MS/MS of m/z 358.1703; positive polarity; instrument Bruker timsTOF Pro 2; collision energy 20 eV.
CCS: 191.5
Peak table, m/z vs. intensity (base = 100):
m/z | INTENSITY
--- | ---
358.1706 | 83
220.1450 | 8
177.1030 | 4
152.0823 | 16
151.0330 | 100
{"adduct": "[M+H]+", "neutral_mass": "357.1623", "precursor_ion": "C18H24N5OS+", "formula": "C18H23N5OS", "groups": "amide; imidazole; pyrazole; thiazole", "smiles": "Cc1nc2sccn2c1CN(C)C(=O)c1cc(C)n(C(C)C2CC2)n1"}
